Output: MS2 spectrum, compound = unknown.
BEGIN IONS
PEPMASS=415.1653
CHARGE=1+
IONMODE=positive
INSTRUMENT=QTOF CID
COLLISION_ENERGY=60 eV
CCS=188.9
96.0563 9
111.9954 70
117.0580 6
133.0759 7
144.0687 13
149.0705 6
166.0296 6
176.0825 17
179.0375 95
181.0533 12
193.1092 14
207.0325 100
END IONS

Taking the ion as [M+H]+, the neutral mass is 415.1653 - 1.0073 = 414.1580 Da.
10 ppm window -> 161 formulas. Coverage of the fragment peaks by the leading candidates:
C16H24FN6O4P -0.1 ppm, 96%
C17H24ClFN6O3 -0.5 ppm, 96%
C20H23ClN6O2 +2.2 ppm, 98%
Fragment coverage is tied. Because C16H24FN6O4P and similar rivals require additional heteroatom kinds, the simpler C20H23ClN6O2 is chosen (+2.2 ppm; RDBE 12).
Proposed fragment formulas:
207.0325 C10H8ClN2O+, loss of C10H16N4O
193.1092 C9H13N4O+, loss of C11H11ClN2O
181.0533 C9H10ClN2+, loss of C11H14N4O2
179.0375 C9H8ClN2+, loss of C11H16N4O2
176.0825 C9H10N3O+, loss of C11H14ClN3O
144.0687 C9H8N2+, loss of C11H16ClN4O2
96.0563 C4H6N3+, loss of C16H18ClN3O2
Assign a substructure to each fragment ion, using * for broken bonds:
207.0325 *C(=O)c1c(CC)nc2ccc(Cl)cn12
181.0533 *c1c(CC)nc2ccc(Cl)cn12
179.0375 *c1c(CC)nc2ccc(Cl)cn12
176.0825 *C(=O)N1CCCC(c2n[nH]cc2*)C1
The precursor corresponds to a C20H23ClN6O2 species with structure c1(Cl)ccc2nc(CC)c(C(=O)N3CCCC(c4n[nH]cc4NC(C)=O)C3)n2c1.
